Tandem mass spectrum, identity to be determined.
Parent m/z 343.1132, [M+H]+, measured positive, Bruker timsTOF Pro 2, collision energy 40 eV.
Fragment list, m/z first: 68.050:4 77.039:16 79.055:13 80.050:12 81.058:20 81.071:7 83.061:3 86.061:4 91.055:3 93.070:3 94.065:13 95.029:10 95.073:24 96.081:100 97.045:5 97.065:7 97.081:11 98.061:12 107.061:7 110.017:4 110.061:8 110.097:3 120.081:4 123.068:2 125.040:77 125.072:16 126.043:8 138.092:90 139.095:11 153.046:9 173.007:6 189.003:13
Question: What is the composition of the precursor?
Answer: C15H20FN2O4S+
Question: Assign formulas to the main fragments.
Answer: 125.040 C7H6FO+; 96.081 C6H10N+; 95.073 C6H9N+; 81.058 C5H7N+; 77.039 C6H5+
Question: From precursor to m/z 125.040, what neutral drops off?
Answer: C8H14N2O3S
Question: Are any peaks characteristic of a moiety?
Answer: 77.039 = phenyl
Question: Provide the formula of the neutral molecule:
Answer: C15H19FN2O4S
Question: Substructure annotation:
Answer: methoxy; sulfonamide; benzene ring; aryl fluoride
Question: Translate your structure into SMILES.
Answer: N(C(CC)c1c(C)noc1C)S(=O)(=O)c1ccc(F)c(OC)c1
